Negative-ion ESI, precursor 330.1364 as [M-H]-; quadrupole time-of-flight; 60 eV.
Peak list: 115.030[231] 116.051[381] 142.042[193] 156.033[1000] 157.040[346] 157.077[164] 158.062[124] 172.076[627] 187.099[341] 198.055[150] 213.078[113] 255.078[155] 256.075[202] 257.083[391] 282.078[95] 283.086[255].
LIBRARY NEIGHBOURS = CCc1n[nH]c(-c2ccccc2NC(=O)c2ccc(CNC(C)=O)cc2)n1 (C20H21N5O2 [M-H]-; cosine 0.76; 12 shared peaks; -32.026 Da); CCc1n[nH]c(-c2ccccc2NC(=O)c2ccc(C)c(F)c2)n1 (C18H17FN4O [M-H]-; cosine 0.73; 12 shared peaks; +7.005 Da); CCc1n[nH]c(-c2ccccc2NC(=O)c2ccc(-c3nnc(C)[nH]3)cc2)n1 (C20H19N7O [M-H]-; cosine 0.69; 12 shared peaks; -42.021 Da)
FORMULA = C19H17N5O
FRAGMENTS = 257.083 C16H9N4-; 157.040 C9H5N2O-; 116.051 C8H6N-
SMILES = CCc1n[nH]c(-c2ccccc2NC(=O)c2ccc(CC#N)cc2)n1
